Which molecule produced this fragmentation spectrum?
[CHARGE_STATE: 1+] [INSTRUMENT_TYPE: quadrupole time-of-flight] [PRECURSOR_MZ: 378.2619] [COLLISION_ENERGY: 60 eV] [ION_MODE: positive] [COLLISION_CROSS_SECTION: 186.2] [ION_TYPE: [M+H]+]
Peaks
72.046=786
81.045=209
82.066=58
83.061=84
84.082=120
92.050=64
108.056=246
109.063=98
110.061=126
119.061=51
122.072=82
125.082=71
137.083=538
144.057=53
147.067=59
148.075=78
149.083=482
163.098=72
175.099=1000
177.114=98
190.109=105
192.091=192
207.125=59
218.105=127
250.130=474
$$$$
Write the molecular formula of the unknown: C18H31N7O2. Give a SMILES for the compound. CNc1nccc(N2CC(NC3CCN(C(=O)N(C)C)CC3)C(OC)C2)n1.
